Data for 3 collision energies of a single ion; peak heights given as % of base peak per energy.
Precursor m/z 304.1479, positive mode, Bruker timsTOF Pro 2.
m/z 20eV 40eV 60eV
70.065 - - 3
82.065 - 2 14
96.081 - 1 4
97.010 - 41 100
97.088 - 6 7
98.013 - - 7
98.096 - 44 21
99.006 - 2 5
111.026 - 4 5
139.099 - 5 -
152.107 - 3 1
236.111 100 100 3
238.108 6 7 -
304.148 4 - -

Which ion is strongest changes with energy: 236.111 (C13H18NOS+) at the low end, 97.010 (C5H5S+) at the high end.
adduct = [M+H]+
formula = C16H21N3OS
smiles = O=C(CCc1ccsc1)N1CCCCC1Cn1cccn1
